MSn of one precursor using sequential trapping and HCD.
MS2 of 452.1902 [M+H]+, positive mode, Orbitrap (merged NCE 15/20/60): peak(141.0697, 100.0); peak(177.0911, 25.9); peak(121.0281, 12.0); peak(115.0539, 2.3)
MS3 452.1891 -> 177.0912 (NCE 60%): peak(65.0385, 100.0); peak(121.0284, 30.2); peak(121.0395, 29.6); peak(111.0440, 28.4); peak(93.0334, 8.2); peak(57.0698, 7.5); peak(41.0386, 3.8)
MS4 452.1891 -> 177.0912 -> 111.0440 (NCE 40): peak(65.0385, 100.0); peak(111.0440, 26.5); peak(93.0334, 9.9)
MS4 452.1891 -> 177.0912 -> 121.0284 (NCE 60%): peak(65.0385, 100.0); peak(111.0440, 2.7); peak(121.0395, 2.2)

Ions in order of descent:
C26H30NO4S+ -(C15H17NO2S)-> C11H13O2+ -(C4H8)-> C7H5O2+
Question: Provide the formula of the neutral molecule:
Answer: C26H29NO4S
Question: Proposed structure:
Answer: CC(C)COc1ccc(C(=O)N(Cc2cccc3ccccc23)C2CCS(=O)(=O)C2)cc1
